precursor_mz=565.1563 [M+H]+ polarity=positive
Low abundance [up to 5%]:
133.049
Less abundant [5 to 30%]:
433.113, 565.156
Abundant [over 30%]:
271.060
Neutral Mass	564.1479
Candidate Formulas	C19H32Cl2F2N6O5S (-1.7 ppm), C26H28O14 (+2.0 ppm), C26H22F2N8O3S (-2.4 ppm), C30H30FN2O2PS2 (+3.5 ppm); 384 CHNOPSFCl formulas within 5 ppm
Formula	C26H28O14
Neutral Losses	C5H8O4 (an anhydropentose) to 433.113
Class	Flavonoid glycosides
Groups	phenol, alcohol, glycoside, benzene ring
Name	apiin
Smiles	C1(Oc2cc(O)c3c(=O)cc(-c4ccc(O)cc4)oc3c2)OC(CO)C(O)C(O)C1OC1OCC(O)(CO)C1O
Instrument	Orbitrap ID-X
Collision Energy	15% (normalized)
